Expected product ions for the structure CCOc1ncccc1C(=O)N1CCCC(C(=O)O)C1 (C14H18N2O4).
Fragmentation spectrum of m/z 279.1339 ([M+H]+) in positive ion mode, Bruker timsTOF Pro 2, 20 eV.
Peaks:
112.0762 (6, C6H10NO+), 122.0242 (41, C6H4NO2+), 130.0868 (14, C6H12NO2+), 150.0558 (100, C8H8NO2+), 233.0928 (11, C12H13N2O3+), 251.1029 (21, C12H15N2O4+), 261.1234 (4, C14H17N2O3+), 279.1349 (21, C14H19N2O4+)
